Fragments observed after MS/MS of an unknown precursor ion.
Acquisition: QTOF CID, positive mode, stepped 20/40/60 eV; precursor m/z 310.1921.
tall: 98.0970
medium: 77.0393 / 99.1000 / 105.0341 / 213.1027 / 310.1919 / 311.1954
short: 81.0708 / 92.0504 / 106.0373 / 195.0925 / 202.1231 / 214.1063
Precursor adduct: [M+H]+
Neutral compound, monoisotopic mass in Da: 309.1841
Elemental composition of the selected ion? C19H24N3O+
Which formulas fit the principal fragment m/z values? 213.1027 C13H13N2O+; 195.0925 C13H11N2+; 105.0341 C7H5O+; 98.0970 C6H12N+; 77.0393 C6H5+
Which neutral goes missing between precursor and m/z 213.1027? C6H11N
Are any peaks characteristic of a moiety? 105.0341 = benzoyl; 77.0393 = phenyl
What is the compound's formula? C19H23N3O
Identify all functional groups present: amide, secondary amine, benzene ring, pyridine
Structural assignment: O=C(c1ccccc1)N(Cc1ccccn1)C1CCCNCC1
